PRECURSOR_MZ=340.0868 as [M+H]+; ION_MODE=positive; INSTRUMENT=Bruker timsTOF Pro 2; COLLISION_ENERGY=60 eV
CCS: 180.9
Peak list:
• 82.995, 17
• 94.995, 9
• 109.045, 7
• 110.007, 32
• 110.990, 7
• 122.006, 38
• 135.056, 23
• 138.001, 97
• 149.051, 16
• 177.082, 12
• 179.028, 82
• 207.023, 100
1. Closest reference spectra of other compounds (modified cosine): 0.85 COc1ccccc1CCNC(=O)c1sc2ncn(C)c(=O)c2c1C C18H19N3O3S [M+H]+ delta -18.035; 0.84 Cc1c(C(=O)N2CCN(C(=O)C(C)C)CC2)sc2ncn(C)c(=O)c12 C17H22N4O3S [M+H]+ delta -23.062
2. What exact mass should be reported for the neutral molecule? 339.0790
3. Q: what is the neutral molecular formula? C16H13N5O2S
4. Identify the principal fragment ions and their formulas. 207.023 C9H7N2O2S+; 179.028 C8H7N2OS+
5. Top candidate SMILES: Cc1c(C(=O)Nc2nc3ccccc3[nH]2)sc2ncn(C)c(=O)c12
